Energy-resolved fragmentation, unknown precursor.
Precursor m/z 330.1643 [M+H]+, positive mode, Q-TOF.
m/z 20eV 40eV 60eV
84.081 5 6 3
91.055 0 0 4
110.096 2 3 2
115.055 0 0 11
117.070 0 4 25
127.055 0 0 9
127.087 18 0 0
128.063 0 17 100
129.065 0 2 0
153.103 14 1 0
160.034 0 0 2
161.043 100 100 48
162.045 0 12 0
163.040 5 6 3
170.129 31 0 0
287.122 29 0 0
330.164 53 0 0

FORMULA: C18H23N3OS
SMILES: CC(NC(=O)NCC1=CCN(C)CC1)c1cc2ccccc2s1
